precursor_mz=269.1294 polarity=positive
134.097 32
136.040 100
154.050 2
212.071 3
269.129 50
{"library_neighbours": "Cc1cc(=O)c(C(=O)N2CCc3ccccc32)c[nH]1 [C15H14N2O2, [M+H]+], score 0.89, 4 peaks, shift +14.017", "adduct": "[M+H]+", "candidate_formulas": "C10H22Cl2N4 (-0.1 ppm), C7H18FN6O2P (+3.1 ppm), C16H16N2O2 (+3.5 ppm), C13H20ClF3 (+5.8 ppm), C13H20N2O2S (-9.0 ppm); 20 CHNOPSFCl formulas within 10 ppm", "formula": "C16H16N2O2", "smiles": "c1cccc2c1N(C(=O)c1c[nH]c(C)cc1=O)CCC2", "instrument": "Bruker timsTOF Pro 2", "collision_energy": "20 eV"}
